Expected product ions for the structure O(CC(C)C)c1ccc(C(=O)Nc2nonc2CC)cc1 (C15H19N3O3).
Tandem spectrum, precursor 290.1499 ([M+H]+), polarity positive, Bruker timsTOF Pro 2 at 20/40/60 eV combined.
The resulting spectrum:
s [> 30 %]: 121.0295 [C7H5O2+], 177.0923 [C11H13O2+]
m [5–30 %]: 93.0341 [C6H5O+]
w [≤ 5 %]: 290.1503 [C15H20N3O3+]
